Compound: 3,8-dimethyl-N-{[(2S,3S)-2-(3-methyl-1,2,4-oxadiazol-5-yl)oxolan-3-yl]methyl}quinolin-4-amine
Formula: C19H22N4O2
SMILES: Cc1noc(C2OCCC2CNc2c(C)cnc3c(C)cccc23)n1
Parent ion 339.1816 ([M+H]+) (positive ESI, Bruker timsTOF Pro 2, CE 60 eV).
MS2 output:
(69.045 0.02); (83.024 0.08); (83.050 0.05); (130.065 0.03); (131.073 0.03); (143.074 0.20); (155.061 0.06); (156.081 0.03); (157.086 0.08); (158.090 0.08); (169.076 0.14); (170.084 1.00); (172.099 0.15); (173.108 0.35); (174.102 0.09); (183.092 0.08); (184.100 0.13); (185.108 0.46); (199.124 0.02)
CCS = 181.1
